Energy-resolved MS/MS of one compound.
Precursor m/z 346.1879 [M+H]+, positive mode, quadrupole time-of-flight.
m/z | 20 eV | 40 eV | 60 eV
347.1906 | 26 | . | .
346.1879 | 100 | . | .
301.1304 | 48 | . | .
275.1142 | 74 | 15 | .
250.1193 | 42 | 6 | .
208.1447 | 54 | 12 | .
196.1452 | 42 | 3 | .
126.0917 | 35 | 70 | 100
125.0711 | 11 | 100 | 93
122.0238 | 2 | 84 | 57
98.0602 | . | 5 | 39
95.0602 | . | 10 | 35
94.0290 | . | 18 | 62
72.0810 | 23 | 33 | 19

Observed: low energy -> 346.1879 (C17H24N5O3+) base peak; high energy -> 126.0917 (C7H12NO+) base peak.
Empirical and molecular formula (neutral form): C17H23N5O3. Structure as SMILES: CCN1CCOC(CNC(=O)c2cc[nH]c(=O)c2)C1c1ccnn1C. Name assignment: N-{[(2S,3S)-4-ethyl-3-(1-methyl-1H-pyrazol-5-yl)morpholin-2-yl]methyl}-2-oxo-1,2-dihydropyridine-4-carboxamide.
